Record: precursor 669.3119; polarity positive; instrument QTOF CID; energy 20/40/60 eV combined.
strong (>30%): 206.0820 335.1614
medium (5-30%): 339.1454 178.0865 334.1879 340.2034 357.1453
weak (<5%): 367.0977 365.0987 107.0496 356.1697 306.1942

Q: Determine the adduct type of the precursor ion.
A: [2M+H]+
Q: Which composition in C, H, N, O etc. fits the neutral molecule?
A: C17H22N2O5
Q: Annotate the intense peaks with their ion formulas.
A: 335.1614 C17H23N2O5+; 206.0820 C11H12NO3+; 178.0865 C10H12NO2+
Q: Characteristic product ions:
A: 107.0496 = hydroxybenzyl
Q: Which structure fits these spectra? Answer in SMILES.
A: CN(CC(=O)N1CCCC(C(=O)O)C1)C(=O)Cc1ccc(O)cc1
